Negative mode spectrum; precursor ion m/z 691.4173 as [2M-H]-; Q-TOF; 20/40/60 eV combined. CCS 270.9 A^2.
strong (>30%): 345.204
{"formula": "C17H26N6O2", "fragments": "345.204 C17H25N6O2-"}
